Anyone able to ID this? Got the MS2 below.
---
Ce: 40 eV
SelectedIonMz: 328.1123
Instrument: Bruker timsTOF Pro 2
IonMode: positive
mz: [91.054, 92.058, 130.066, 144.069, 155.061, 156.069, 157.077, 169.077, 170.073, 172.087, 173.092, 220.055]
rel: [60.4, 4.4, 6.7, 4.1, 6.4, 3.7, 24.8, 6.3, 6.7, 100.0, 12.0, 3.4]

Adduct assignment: [M+H]+
What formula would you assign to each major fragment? 172.087 C10H10N3+, 157.077 C10H9N2+, 91.054 C7H7+
Which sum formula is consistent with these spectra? C17H17N3O2S
Structure, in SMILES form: O=S(=O)(Cc1ccccc1)NCc1ccccc1-n1ccnc1
